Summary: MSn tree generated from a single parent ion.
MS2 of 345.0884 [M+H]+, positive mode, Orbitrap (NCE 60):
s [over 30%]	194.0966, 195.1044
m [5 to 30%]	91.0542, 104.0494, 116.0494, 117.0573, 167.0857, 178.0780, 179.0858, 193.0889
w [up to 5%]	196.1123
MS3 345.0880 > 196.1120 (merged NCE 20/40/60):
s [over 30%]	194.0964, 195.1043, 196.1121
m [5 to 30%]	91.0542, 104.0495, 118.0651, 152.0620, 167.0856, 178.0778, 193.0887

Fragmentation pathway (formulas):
C15H16F3N2O2S+ -(CH2F3NO2S)-> C14H14N+
FORMULA	C15H15F3N2O2S
SMILES	NC(c1ccccc1)C(NS(=O)(=O)C(F)(F)F)c1ccccc1
